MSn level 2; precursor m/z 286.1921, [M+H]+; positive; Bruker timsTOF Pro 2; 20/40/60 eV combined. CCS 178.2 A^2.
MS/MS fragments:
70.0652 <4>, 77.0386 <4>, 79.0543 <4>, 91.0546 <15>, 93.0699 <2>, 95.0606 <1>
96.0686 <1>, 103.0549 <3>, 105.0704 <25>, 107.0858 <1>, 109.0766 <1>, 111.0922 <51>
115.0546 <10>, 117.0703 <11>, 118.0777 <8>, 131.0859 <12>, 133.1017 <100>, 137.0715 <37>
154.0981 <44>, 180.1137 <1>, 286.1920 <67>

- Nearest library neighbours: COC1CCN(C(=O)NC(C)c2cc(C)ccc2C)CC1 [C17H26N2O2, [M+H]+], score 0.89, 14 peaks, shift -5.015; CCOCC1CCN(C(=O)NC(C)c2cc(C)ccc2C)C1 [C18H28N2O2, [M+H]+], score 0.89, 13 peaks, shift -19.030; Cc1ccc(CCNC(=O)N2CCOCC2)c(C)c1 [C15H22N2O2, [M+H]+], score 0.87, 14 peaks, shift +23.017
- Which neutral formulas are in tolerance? C14H24FN3O2 (-1.5 ppm), C17H23N3O (+2.5 ppm), C12H23F4N3 (+7.1 ppm); 11 CHNOPSFCl formulas within 10 ppm
- MolecularFormula: C17H23N3O
- What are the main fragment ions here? 154.0981 C7H12N3O+, 137.0715 C7H9N2O+, 133.1017 C10H13+, 131.0859 C10H11+, 117.0703 C9H9+, 111.0922 C6H11N2+, 105.0704 C8H9+, 91.0546 C7H7+
- What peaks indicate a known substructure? 91.0546 = benzyl/tropylium; 77.0386 = phenyl
- SMILES: Cc1ccc(C)c(C(C)NC(=O)c2c(C)nn(C)c2C)c1
